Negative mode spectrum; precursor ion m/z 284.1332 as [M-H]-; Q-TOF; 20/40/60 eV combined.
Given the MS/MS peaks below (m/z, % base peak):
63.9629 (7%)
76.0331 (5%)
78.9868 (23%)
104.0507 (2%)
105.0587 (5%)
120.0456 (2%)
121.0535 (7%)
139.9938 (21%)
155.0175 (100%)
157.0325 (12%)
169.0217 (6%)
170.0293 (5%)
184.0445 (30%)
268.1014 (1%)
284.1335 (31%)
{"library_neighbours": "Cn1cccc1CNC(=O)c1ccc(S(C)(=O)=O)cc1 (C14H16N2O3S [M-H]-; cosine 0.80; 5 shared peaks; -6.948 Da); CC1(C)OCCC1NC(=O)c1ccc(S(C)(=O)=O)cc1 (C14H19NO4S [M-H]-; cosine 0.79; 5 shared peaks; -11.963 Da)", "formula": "C14H23NO3S", "rdbe": "4", "groups": "sulfone; alcohol; aniline nitrogen; benzene ring", "smiles": "CCC(C)C(C)(O)CNc1ccc(S(C)(=O)=O)cc1"}
